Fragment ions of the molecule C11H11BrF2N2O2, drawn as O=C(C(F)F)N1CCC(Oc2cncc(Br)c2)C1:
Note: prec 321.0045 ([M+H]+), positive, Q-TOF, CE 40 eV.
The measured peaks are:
below 5% at m/z 148.058 70.066.
5-30% at m/z 95.037 94.030.
above 30% of base peak at m/z 173.956.
Ion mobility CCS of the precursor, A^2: 160.1
